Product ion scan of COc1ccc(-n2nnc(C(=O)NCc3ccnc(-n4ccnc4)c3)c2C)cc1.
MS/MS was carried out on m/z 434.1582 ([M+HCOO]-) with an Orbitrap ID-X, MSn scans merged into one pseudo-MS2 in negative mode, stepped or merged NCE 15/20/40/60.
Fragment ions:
**> 30 %** 44.9978
**5–30 %** 145.0533	158.0725 [C9H8N3-]	388.1518 [C20H18N7O2-]
